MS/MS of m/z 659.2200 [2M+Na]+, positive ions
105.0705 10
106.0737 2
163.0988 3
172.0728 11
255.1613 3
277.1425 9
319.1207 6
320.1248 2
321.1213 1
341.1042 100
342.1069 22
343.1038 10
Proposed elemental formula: C15H18N4O2S. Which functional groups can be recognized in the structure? nitrile, sulfonamide, benzene ring, pyrazole. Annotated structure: Cc1ccccc1CS(=O)(=O)Nc1nn(C(C)C)cc1C#N. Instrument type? Bruker timsTOF Pro 2. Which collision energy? stepped 20/40/60 eV. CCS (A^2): 249.3.
